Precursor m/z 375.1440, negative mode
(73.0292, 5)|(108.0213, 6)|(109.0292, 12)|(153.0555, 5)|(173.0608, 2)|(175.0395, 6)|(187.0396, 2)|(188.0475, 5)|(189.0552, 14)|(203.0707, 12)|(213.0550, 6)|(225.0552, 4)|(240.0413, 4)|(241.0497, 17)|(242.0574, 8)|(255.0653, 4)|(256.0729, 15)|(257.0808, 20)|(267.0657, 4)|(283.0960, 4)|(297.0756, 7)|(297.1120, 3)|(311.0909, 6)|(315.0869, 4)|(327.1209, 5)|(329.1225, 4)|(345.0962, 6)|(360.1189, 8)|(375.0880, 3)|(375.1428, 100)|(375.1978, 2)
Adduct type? [M-H]-. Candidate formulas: C14H25N4O6P (+0.3 ppm), C20H24O7 (-2.5 ppm), C15H28Cl2F2N2O2 (+4.5 ppm), C12H16F4N10 (+4.6 ppm); 55 CHNOPSFCl formulas within 5 ppm. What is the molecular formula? C20H24O7. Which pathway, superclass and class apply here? Shikimates and Phenylpropanoids / Lignans / Arylnaphthalene and aryltetralin lignans. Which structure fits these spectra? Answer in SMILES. COc1cc(C2c3cc(O)c(OC)cc3CC(O)(CO)C2CO)ccc1O. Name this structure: Cycloolivil. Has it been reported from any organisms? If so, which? Cerbera manghas, Olea capensis and 11 more. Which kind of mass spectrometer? Orbitrap ID-X. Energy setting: NCE 20/45/60 merged.
